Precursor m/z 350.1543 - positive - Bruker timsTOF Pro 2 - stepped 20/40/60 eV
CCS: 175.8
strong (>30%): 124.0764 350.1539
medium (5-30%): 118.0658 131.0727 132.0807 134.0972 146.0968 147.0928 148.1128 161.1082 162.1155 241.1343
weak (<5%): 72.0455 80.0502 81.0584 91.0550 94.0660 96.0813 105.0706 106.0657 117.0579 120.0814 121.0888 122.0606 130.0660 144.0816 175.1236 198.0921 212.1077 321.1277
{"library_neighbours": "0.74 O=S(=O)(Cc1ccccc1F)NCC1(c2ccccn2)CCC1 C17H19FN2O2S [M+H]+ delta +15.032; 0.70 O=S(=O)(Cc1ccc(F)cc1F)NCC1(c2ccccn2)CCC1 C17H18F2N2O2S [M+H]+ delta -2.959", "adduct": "[M+H]+", "formula": "C17H23N3O3S", "fragments": "241.1343 C15H17N2O+; 148.1128 C10H14N+; 147.0928 C9H11N2+; 146.0968 C10H12N+; 134.0972 C9H12N+; 132.0807 C9H10N+; 124.0764 C7H10NO+; 118.0658 C8H8N+", "rdbe": "8", "smiles": "CN1CCN(Cc2ccc(S(=O)(=O)N(C)C)o2)Cc2ccccc21", "name": "N,N-dimethyl-5-[(1-methyl-2,3,4,5-tetrahydro-1H-1,4-benzodiazepin-4-yl)methyl]furan-2-sulfonamide"}
